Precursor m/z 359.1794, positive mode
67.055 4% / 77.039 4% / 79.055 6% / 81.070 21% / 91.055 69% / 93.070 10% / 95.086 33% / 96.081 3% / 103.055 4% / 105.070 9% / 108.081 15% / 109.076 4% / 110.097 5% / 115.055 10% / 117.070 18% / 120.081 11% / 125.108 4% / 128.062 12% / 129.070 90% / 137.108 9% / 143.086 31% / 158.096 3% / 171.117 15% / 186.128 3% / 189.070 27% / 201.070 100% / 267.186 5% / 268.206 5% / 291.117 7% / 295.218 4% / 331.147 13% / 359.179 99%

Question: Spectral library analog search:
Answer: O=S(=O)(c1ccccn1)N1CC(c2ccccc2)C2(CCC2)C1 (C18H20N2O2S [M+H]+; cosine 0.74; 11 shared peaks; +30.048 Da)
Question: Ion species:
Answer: [M+H]+
Question: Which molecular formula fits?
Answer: C20H26N2O2S
Question: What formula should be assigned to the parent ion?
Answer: C20H27N2O2S+
Question: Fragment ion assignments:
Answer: 201.070 C8H13N2O2S+, 143.086 C11H11+, 129.070 C10H9+, 117.070 C9H9+, 108.081 C7H10N+, 95.086 C7H11+, 91.055 C7H7+, 81.070 C6H9+
Question: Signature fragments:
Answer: 91.055 = benzyl/tropylium
Question: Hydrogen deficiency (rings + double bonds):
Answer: 9
Question: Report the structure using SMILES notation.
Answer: N#CC1(CS(=O)(=O)N2CC(c3ccccc3)C3(CCC3)C2)CCCC1
Question: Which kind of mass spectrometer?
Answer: Bruker timsTOF Pro 2
Question: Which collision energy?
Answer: 40 eV
Question: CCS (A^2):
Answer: 186.9
